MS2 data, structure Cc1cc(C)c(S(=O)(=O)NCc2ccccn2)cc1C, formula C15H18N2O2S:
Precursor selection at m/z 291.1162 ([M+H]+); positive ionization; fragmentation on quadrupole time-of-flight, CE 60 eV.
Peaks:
77.039|31[C6H5+] 79.054|10 91.054|100 103.055|19[C8H7+] 104.062|23[C8H8+] 115.054|14
117.070|17[C9H9+] 119.086|18[C9H11+]
Ion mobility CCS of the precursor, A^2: 168.3
